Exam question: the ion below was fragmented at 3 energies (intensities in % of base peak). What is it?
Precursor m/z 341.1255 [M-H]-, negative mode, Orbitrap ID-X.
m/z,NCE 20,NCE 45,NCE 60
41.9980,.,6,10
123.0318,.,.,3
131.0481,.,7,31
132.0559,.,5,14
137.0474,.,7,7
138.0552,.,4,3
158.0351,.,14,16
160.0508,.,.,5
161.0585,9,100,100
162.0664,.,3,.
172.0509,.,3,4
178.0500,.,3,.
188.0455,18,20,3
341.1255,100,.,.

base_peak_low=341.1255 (C17H17N4O4-); base_peak_high=161.0585 (C8H7N3O-)
- What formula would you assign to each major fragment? 188.0455 C9H6N3O2-; 161.0585 C8H7N3O-; 158.0351 C8H4N3O-; 132.0559 C7H6N3-; 131.0481 C7H5N3-; 41.9980 CNO-
- Give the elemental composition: C17H18N4O4
- Deduced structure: c12ccc(NC(=O)COc3cn(C)c(C)cc3=O)cc1[nH]c(CO)n2
